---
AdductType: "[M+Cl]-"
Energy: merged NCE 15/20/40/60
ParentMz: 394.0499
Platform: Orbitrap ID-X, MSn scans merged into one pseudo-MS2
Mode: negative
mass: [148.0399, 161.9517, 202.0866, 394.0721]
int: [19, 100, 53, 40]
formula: C15H19Cl2N3O3
precursor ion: C15H19Cl3N3O3-
fragments: 161.9517 C5H2Cl2NO-, 148.0399 C8H6NO2-
rdbe: 7
smiles: CN1CC(C(=O)NC(C)(C)COc2ncc(Cl)cc2Cl)CC1=O
